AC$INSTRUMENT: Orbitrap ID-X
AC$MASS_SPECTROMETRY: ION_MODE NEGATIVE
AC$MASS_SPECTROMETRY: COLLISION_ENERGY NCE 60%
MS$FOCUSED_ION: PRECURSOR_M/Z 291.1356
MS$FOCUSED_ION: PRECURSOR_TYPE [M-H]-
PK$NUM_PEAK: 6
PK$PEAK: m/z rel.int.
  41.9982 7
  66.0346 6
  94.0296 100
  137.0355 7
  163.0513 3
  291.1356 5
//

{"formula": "C15H20N2O4", "smiles": "O=C(NC1CCOC2(CCOCC2)C1)c1cncc(O)c1"}
